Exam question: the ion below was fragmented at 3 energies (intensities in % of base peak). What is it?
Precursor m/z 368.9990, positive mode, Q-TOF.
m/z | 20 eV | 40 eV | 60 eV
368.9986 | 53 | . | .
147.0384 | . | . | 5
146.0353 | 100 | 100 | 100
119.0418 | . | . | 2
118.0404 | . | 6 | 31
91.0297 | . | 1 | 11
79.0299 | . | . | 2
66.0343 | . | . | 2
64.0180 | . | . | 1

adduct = [M+H]+
fragments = 146.0353 C7H4N3O+, 118.0404 C6H4N3+
formula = C16H9BrN4O2
smiles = O=C(Oc1cnc2c(Br)cccc2c1)c1cnn2cccnc12
